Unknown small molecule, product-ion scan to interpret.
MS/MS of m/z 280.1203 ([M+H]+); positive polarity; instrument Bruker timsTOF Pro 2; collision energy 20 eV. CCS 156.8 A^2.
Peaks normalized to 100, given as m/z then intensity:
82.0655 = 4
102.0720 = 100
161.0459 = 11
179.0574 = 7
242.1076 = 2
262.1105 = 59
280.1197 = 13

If [M+H]+ is correct, the neutral compound is 280.1203 - 1.0073 = 279.1130 Da.
Elemental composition C12H14FN5O2 (-0.5 ppm, RDBE 8), picked from 22 formulas within 10 ppm.
Key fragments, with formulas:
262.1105 C12H13FN5O+, loss of water (H2O)
161.0459 C7H5N4O+, loss of C5H10FNO
102.0720 C5H9FN+, loss of C7H6N4O2
82.0655 C5H8N+, loss of C7H7FN4O2
Fragmentation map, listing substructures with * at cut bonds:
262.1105 *CC1CC(F)CN1C(=O)c1ccnc2c1nnn2C
161.0459 *C(=O)c1ccnc2c1nnn2C
102.0720 *CC1CC(F)CN1*
Match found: C12H14FN5O2 / Cn1nnc2c(C(=O)N3CC(F)CC3CO)ccnc21
